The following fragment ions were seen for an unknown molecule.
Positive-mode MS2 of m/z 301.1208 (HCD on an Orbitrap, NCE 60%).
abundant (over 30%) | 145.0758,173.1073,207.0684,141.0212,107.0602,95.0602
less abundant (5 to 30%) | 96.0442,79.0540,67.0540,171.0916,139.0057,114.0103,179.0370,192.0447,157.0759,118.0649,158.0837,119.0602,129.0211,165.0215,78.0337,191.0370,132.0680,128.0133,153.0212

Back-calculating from [M+H]+, 301.1208 - 1.0073 yields a neutral mass of 300.1135 Da.
We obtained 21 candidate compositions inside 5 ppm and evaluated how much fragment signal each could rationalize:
C16H17ClN4 -2.2 ppm, 96%
C13H20N2O4S -2.8 ppm, 92%
C11H14F2N6O2 -3.7 ppm, 85%
Fragment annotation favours C16H17ClN4, with a -2.2 ppm error and RDBE of 10.
Here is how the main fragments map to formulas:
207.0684 C11H12ClN2+, loss of C5H6N2
173.1073 C11H13N2+, loss of C5H5ClN2
145.0758 C9H9N2+, loss of C7H9ClN2
141.0212 C6H6ClN2+, loss of C10H12N2
107.0602 C6H7N2+, loss of C10H11ClN2
The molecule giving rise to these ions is Clc1cnccc1N1CCC2CN(c3ccccn3)CC21 (C16H17ClN4).
